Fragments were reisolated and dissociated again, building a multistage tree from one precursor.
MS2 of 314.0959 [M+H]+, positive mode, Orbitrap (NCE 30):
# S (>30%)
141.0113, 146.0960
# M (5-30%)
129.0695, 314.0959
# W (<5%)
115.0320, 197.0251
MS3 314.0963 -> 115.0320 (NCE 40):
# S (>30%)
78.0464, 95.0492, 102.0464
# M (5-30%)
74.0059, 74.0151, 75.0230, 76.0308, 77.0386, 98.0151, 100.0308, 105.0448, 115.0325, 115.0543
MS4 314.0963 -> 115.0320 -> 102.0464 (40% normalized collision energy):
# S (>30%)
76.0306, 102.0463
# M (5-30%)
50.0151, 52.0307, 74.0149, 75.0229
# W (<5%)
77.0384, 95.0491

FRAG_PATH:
C16H16N3O2S+ -(C12H9NO2)-> C4H7N2S+
Q: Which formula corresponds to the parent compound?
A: C16H15N3O2S
Q: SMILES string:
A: Cc1cc(N2C(=O)C3CCC(c4ccccc4)N3C2=O)sn1
